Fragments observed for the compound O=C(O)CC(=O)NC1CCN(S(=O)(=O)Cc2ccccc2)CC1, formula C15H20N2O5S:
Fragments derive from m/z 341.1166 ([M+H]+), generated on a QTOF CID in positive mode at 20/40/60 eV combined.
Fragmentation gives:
m/z: 277.1547; I: 154 | m/z: 233.1652; I: 163 | m/z: 191.1548; I: 20 | m/z: 174.1281; I: 32 | m/z: 91.0547; I: 1000; id: C7H7+ | m/z: 82.0657; I: 48; id: C5H8N+
